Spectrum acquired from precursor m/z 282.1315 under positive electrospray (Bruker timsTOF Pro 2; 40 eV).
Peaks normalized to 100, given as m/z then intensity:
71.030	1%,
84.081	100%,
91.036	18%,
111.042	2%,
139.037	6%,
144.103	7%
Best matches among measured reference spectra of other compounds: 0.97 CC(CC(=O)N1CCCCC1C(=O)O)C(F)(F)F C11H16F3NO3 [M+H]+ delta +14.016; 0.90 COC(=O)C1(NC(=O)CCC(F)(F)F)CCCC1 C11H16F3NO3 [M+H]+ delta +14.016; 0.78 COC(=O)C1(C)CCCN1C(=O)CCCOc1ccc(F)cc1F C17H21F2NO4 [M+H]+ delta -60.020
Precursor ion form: [M+H]+
What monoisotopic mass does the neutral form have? 281.1239
Candidate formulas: C12H18F3NO3 (+1.2 ppm), C10H15N7O3 (+2.1 ppm), C9H20ClN5O3 (-4.4 ppm), C11H24NO3PS (+9.9 ppm), C10H17F6NO (+9.9 ppm); 18 CHNOPSFCl formulas within 10 ppm
What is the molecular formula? C12H18F3NO3
Molecular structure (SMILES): CC(CC(=O)N1CCCCC1CC(=O)O)C(F)(F)F
